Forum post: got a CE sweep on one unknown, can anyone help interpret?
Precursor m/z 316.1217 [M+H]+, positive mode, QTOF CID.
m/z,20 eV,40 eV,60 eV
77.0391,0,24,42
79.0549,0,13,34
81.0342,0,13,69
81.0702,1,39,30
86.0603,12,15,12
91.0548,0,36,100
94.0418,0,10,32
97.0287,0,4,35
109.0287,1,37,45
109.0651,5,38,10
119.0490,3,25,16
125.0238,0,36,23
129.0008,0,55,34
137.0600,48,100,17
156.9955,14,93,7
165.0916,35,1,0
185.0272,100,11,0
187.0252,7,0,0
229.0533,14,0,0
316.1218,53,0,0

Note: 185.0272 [C8H9O3S+] is the top peak at low CE, replaced by 91.0548 [C7H7+] once the energy is high.
List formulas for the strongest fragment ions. 229.0533 C10H13O4S+, 185.0272 C8H9O3S+, 165.0916 C10H13O2+, 137.0600 C8H9O2+, 119.0490 C8H7O+, 109.0651 C7H9O+, 91.0548 C7H7+, 86.0603 C4H8NO+. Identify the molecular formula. C14H21NO5S. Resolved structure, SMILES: CCOc1ccc(OCC)c(S(=O)(=O)N2CCOCC2)c1.
